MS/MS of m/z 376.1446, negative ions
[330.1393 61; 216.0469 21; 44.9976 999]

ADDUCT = [M+HCOO]-
CANDIDATE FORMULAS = C16H21N5OS (-0.9 ppm), C10H20F3N5O4 (-1.0 ppm), C16H27ClNO2P (-1.2 ppm), C13H19F2N5O3 (+2.4 ppm), C13H22FN5O2S (-4.3 ppm); 20 CHNOPSFCl formulas within 5 ppm
FORMULA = C16H21N5OS
SMILES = n1nc2n(c1SCC(=O)NC(C)(C)C)CCN2c1ccccc1
INSTRUMENT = Orbitrap ID-X
COLLISION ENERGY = NCE 20
